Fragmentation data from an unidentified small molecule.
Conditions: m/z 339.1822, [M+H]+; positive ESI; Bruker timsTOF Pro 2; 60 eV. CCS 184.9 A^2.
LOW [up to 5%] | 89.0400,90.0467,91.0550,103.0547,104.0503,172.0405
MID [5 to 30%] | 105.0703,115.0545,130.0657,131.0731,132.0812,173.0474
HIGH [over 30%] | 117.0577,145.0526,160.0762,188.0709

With [M+H]+ as the ion type, we get M = 339.1822 - 1.0073 = 338.1749.
Candidate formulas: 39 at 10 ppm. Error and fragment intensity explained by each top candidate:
C16H23FN4O3 -1.5 ppm, 99%
C19H22N4O2 +1.9 ppm, 99%
C17H27N2O3P -3.0 ppm, 99%
C16H26N4O2S -8.1 ppm, 99%
Tied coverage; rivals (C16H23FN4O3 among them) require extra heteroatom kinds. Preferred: C19H22N4O2, +1.9 ppm, RDBE 11.
Fragment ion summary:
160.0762 C10H10NO+, loss of C9H13N3O
132.0812 C9H10N+, loss of C10H13N3O2
131.0731 C9H9N+, loss of C10H14N3O2
130.0657 C9H8N+, loss of C10H15N3O2
117.0577 C8H7N+, loss of C11H16N3O2
Parts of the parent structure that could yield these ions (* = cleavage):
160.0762 *Cc1cc2ccccc2nc1O
130.0657 *c1cc2ccccc2nc1*
Pretty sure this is Cn1cc(C2OCCCC2NCc2cc3ccccc3nc2O)cn1 - formula checks out as C19H22N4O2.
